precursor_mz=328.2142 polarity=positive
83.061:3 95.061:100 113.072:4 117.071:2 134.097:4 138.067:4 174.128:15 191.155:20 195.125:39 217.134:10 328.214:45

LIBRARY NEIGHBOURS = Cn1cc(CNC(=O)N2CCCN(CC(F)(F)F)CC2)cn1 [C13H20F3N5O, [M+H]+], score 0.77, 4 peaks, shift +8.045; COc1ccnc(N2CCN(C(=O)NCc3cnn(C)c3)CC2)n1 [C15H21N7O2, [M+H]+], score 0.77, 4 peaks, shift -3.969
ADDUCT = [M+H]+
NEUTRAL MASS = 327.2059
CANDIDATE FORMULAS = C10H27ClFN9 (+2.2 ppm), C18H25N5O (+3.1 ppm), C10H29N7O3S (+5.1 ppm), C14H31ClFN3O2 (-6.0 ppm), C15H31F2NO2S (+7.8 ppm); 16 CHNOPSFCl formulas within 10 ppm
FORMULA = C18H25N5O
FRAGMENTS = 217.134 C13H17N2O+, 195.125 C9H15N4O+, 191.155 C12H19N2+, 174.128 C12H16N+, 138.067 C6H8N3O+, 134.097 C9H12N+, 113.072 C5H9N2O+, 95.061 C5H7N2+
SMILES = CC(CNC(=O)NCc1ccnn1C)N1CCc2ccccc2C1
INSTRUMENT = Bruker timsTOF Pro 2
COLLISION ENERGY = 20/40/60 eV combined
CCS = 176.8
